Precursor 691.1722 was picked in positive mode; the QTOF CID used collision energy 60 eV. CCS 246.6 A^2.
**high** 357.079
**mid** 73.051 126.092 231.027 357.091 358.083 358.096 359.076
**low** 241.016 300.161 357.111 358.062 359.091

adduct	[2M+Na]+
formula	C15H15FN4O2S
precursor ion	C30H30F2N8NaO4S2+
smiles	N#Cc1cccnc1NCCNS(=O)(=O)Cc1ccccc1F
